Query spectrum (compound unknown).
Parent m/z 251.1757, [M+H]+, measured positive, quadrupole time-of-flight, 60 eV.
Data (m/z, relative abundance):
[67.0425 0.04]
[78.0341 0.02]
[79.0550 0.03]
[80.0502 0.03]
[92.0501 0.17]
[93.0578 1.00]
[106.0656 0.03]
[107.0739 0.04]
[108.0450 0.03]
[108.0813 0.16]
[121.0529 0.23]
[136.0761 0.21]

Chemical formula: C14H22N2O2
Proposed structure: O(C)CC1CCC1NC(=O)c1ccn(C)c1CC
